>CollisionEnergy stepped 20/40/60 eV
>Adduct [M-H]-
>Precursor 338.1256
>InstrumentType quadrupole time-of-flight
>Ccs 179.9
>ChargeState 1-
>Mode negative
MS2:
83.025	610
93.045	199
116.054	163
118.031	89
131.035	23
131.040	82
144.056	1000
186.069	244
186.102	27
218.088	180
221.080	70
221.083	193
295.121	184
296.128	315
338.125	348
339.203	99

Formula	C17H17N5O3
Smiles	COc1ccccc1C(NC(=O)Nc1cccnc1)c1noc(C)n1
